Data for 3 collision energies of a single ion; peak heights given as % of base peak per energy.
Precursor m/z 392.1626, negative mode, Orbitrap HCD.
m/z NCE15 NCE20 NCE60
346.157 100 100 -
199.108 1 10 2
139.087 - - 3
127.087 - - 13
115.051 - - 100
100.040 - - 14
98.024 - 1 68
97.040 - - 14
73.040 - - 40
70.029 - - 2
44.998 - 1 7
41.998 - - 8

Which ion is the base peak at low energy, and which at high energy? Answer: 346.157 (C18H21FN3O3-) and 115.051 (C4H7N2O2-), respectively.
{"adduct": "[M+HCOO]-", "fragments": "346.157 C18H21FN3O3-; 199.108 C9H15N2O3-; 127.087 C6H11N2O-; 115.051 C4H7N2O2-; 100.040 C4H6NO2-; 98.024 C4H4NO2-; 97.040 C4H5N2O-", "formula": "C18H22FN3O3", "smiles": "CC(=O)NC(Cc1c[nH]c2cc(F)ccc12)C(=O)N1CCC(CO)C1"}
